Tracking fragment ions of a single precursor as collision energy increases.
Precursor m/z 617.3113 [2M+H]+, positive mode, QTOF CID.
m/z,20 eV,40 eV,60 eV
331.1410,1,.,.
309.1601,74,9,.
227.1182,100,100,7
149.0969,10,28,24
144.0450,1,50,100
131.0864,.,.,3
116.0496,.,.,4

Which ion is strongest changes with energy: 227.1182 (C14H15N2O+) at the low end, 144.0450 (C9H6NO+) at the high end.
{"fragments": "309.1601 C19H21N2O2+; 227.1182 C14H15N2O+; 149.0969 C10H13O+; 144.0450 C9H6NO+", "formula": "C19H20N2O2", "smiles": "Cc1ccc(C2CCCCN2C(=O)c2ccc(C#N)cc2C)o1"}
